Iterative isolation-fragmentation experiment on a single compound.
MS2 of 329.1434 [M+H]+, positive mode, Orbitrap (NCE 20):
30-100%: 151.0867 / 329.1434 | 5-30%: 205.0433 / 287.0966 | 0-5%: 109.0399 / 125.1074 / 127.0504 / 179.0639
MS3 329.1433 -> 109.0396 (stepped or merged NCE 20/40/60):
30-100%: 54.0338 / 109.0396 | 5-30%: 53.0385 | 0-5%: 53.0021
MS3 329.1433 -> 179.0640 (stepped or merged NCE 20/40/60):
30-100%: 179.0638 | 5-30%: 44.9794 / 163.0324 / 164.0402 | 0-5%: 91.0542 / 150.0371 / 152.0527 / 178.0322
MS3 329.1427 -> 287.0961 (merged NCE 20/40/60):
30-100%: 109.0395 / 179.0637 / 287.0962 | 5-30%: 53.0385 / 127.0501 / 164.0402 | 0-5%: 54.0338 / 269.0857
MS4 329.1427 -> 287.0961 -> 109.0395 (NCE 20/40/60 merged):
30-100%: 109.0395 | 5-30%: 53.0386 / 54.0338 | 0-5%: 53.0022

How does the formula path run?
C17H21N4OS+ -(C12H16N2S)-> C5H5N2O+
C17H21N4OS+ -(C8H10N2O)-> C9H11N2S+
C17H21N4OS+ -(C3H6)-> C14H15N4OS+ -(C9H10N2S)-> C5H5N2O+
So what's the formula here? C17H20N4OS. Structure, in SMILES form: n1c(C)cc(C(=O)Nc2nc3c(C)ccc(C)c3s2)n1C(C)C.
